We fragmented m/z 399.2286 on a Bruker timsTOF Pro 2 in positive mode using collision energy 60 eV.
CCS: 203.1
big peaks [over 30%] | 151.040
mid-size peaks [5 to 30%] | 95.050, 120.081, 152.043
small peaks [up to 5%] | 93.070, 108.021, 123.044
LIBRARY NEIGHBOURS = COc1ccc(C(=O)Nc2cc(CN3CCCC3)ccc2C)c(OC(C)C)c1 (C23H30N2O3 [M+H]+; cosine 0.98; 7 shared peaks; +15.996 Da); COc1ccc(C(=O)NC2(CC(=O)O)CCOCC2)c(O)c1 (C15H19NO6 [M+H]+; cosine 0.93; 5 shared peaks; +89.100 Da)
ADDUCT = [M+H]+
NEUTRAL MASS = 398.2206
CANDIDATE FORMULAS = C23H36ClFS (+0.7 ppm), C23H30N2O4 (+1.9 ppm), C17H32F2N2O6 (-3.8 ppm), C19H34F3O3P (+3.9 ppm), C18H39ClN2OS2 (+5.2 ppm); 67 CHNOPSFCl formulas within 10 ppm
FORMULA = C23H30N2O4
PRECURSOR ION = C23H31N2O4+
FRAGMENTS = 151.040 C8H7O3+, 120.081 C8H10N+, 95.050 C6H7O+
SMILES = COc1ccc(C(=O)Nc2cc(CN3CCOCC3)ccc2C)c(OC(C)C)c1
NAME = 4-methoxy-N-{2-methyl-5-[(morpholin-4-yl)methyl]phenyl}-2-(propan-2-yloxy)benzamide
